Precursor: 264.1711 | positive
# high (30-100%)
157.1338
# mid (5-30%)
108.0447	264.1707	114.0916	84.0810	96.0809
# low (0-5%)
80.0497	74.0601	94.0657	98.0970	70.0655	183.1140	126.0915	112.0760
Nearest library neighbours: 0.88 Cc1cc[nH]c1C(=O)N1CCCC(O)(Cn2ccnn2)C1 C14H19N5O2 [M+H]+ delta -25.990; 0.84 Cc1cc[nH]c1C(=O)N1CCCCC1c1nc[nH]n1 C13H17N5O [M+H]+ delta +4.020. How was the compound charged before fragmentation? [M+H]+. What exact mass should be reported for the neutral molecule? 263.1634. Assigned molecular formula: C14H21N3O2. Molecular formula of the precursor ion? C14H22N3O2+. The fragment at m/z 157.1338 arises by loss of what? C6H5NO. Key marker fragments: 84.0810 = tetrahydropyridinium (piperidine type). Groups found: amide, tertiary amine, piperidine, morpholine. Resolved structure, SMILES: Cc1cc[nH]c1C(=O)N1CCOC2CCN(C)CC21. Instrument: Bruker timsTOF Pro 2. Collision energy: 20/40/60 eV combined. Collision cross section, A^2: 163.2.
